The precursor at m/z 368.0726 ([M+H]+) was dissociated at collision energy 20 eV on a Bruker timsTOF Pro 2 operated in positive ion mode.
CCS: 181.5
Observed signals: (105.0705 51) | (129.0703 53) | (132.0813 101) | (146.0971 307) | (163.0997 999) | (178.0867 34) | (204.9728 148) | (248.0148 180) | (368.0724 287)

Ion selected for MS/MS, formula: C17H19ClNO4S+
Calculated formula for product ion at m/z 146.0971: C10H12N+
Molecular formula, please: C17H18ClNO4S
Structure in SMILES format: COc1cc(Cl)ccc1S(=O)(=O)N1CCOC(c2ccccc2)C1
